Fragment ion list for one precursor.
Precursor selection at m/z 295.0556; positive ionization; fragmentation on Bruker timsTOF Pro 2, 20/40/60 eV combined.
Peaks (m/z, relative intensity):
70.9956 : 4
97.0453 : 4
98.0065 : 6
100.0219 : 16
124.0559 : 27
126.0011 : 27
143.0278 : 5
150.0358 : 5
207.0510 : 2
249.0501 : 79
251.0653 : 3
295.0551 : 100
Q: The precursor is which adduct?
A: [M+H]+
Q: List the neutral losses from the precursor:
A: CO2 (carbon dioxide) to 251.0653; CH2O2 (formic acid (or H2O + CO)) to 249.0501
Q: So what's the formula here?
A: C13H11FN2O3S
Q: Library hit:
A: 2-(2-fluorophenyl)-2-[(4-methyl-1,3-thiazol-5-yl)formamido]acetic acid
Q: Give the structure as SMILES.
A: Cc1ncsc1C(=O)NC(C(=O)O)c1ccccc1F
